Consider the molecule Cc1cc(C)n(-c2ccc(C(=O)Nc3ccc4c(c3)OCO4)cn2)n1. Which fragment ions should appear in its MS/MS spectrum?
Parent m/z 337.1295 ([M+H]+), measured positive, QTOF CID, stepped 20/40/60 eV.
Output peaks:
DOMINANT | 337.130
INTERMEDIATE | 95.061, 130.066, 132.069, 136.040, 173.095, 200.083
MINOR | 96.069, 158.061, 172.087
